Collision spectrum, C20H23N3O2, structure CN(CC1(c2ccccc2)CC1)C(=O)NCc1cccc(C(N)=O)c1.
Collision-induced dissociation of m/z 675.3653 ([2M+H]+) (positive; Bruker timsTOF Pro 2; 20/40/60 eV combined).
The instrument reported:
s > 30 %:
338.187 [C20H24N3O2+] 162.128 [C11H16N+]
m 5–30 %:
191.082 [C10H11N2O2+] 321.160 [C20H21N2O2+] 208.108 [C10H14N3O2+] 160.112 [C11H14N+] 131.086 [C10H11+] 134.060 [C8H8NO+]
w ≤ 5 %:
160.040 [C9H6NO2+]
Collision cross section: 253.1
